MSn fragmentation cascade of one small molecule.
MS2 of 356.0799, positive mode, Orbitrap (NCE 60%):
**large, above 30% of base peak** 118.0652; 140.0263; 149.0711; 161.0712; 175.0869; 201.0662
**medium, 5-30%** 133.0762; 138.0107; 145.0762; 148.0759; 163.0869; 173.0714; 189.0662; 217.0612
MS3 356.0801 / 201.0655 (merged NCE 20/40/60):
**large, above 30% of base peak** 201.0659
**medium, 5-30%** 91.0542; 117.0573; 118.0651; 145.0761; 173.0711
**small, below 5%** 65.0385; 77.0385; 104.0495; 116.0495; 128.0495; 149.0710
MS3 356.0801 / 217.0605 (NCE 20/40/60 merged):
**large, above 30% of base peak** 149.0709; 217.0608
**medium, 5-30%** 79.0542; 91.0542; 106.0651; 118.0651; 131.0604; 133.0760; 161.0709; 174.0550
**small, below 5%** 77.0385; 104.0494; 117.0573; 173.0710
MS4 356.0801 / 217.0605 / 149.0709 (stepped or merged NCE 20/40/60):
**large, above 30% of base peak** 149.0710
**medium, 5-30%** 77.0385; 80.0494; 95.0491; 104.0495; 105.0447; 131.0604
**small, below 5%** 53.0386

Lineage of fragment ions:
C18H15ClN3O3+, minus C7H6ClNO gives C11H9N2O2+
C18H15ClN3O3+, minus C7H6ClN gives C11H9N2O3+, minus C3O2 gives C8H9N2O+
1. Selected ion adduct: [M+H]+
2. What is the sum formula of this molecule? C18H14ClN3O3
3. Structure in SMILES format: c1(Cl)cccc(N2CC(=O)Nc3c(oc4nc(C)cc(C)c34)C2=O)c1
